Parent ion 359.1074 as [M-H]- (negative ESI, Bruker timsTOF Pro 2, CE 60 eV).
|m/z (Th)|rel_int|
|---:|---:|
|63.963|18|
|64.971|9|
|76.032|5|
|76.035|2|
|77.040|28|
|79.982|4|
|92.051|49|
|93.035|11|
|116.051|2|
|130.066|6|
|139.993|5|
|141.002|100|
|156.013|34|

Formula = C18H20N2O4S
Smiles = O=C(O)c1ccc(S(=O)(=O)NCCN2CCc3ccccc3C2)cc1
